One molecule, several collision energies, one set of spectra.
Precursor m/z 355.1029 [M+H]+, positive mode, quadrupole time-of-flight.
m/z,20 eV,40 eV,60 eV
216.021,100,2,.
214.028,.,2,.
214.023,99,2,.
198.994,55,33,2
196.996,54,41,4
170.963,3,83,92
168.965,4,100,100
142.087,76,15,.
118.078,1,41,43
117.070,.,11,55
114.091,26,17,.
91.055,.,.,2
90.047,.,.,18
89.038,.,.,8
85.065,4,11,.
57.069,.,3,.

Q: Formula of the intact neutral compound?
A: C16H23BrN2O2
Q: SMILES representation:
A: CC(Cc1ccc(Br)cc1)NC(=O)CNC(=O)C(C)(C)C
Q: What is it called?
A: N-({[1-(4-bromophenyl)propan-2-yl]carbamoyl}methyl)-2,2-dimethylpropanamide
